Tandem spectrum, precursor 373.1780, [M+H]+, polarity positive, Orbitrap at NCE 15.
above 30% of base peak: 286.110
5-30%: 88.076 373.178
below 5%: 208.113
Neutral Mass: 372.1710
Candidate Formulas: C18H21FN6O2 (-0.7 ppm), C17H25FN2O6 (+2.8 ppm), C12H27Cl2FN8 (-3.4 ppm); 43 CHNOPSFCl formulas within 5 ppm
Formula: C18H21FN6O2
Neutral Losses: C4H9NO (morpholine) to 286.110
Groups: tertiary amine, benzene ring, morpholine, pyrazole, pyrimidine, aryl fluoride
Smiles: Cn1ncc2c(=O)[nH]c(NCC(c3ccc(F)cc3)N3CCOCC3)nc21
